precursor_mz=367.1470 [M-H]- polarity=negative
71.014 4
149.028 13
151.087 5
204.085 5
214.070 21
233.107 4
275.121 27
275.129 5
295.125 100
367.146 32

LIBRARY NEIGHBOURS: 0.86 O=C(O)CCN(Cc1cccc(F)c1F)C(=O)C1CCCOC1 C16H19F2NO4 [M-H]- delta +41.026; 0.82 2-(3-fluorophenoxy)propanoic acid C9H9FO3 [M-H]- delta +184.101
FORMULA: C18H22F2N2O4
SMILES: CC(=O)N1CCC(C(=O)N(CCC(=O)O)Cc2cccc(F)c2F)CC1
NAME: 3-[1-(1-acetylpiperidin-4-yl)-N-[(2,3-difluorophenyl)methyl]formamido]propanoic acid
INSTRUMENT: Bruker timsTOF Pro 2
COLLISION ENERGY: 20 eV
CCS: 195.8
